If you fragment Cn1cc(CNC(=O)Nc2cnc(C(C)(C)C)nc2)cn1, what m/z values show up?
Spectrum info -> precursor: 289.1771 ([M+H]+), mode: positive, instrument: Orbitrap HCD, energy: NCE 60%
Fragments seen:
| m/z | rel. int. | ion |
|---|---|---|
| 178.0976 | 100 | C9H12N3O+ |
| 163.0741 | 66 | C8H9N3O+ |
| 162.0663 | 16 | C8H8N3O+ |
| 152.1182 | 23 | C8H14N3+ |
| 148.0506 | 17 |  |
| 137.0947 | 28 | C7H11N3+ |
| 137.0710 | 13 |  |
| 136.0870 | 6 | C7H10N3+ |
| 135.0428 | 10 | C6H5N3O+ |
| 122.0713 | 5 | C6H8N3+ |
| 122.0349 | 20 | C5H4N3O+ |
| 109.0635 | 5 | C5H7N3+ |
| 96.0556 | 9 | C4H6N3+ |
| 95.0604 | 54 | C5H7N2+ |
| 69.0447 | 5 | C3H5N2+ |
| 57.0699 | 33 | C4H9+ |
